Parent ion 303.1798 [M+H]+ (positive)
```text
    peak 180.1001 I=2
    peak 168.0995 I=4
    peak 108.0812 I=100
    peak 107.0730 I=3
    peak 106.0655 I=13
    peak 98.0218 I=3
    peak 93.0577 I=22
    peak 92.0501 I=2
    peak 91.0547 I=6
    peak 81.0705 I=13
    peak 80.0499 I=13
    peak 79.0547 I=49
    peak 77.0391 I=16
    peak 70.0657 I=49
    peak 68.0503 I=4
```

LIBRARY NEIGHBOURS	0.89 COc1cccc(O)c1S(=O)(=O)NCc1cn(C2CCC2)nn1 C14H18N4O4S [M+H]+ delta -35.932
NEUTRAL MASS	302.1718
FORMULA	C14H21F3N4
PRECURSOR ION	C14H22F3N4+
SMILES	FC(F)(F)C1CCCCCN1Cc1cn(C2CCC2)nn1
NAME	1-[(1-cyclobutyl-1H-1,2,3-triazol-4-yl)methyl]-2-(trifluoromethyl)azepane
INSTRUMENT	Bruker timsTOF Pro 2
COLLISION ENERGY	40 eV
CCS	168.0
